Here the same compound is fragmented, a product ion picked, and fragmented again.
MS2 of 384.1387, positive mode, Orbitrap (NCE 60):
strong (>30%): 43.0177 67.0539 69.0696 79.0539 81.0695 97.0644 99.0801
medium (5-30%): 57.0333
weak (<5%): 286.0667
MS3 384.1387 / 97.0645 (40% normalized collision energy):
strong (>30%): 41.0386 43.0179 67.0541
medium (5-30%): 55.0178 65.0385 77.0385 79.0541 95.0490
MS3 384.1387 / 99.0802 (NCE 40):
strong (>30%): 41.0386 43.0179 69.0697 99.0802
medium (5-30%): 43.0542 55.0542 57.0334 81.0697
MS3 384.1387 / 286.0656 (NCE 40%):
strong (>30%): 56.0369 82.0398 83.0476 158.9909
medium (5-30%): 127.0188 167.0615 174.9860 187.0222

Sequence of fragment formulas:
C17H23FN3O4S+, minus C11H14FN3O3S gives C6H9O+
C17H23FN3O4S+, minus C11H12FN3O3S gives C6H11O+
C17H23FN3O4S+, minus C6H10O gives C11H13FN3O3S+
Adduct	[M+H]+
Formula	C17H22FN3O4S
Smiles	CCOc1ccc(S(=O)(=O)Nc2cnn(CC3CCOCC3)c2)cc1F
